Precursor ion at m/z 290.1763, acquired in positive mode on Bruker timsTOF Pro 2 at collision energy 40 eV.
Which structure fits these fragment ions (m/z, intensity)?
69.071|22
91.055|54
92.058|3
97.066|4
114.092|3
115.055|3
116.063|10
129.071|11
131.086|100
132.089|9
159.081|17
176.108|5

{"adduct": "[M+H]+", "formula": "C17H23NO3", "smiles": "CC(NC(=O)C1CCCC1)C(Cc1ccccc1)C(=O)O", "name": "2-benzyl-3-(cyclopentylformamido)butanoic acid"}
